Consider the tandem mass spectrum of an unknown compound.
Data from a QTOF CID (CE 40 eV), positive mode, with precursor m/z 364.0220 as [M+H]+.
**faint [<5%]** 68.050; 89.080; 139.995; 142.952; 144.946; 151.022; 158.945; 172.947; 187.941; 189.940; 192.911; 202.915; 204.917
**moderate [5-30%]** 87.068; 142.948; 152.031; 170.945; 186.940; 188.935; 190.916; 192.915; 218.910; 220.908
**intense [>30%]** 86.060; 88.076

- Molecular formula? C13H18BrNO4S
- Record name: 4-(5-bromo-2-propoxybenzenesulfonyl)morpholine
- Connectivity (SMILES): CCCOc1ccc(Br)cc1S(=O)(=O)N1CCOCC1
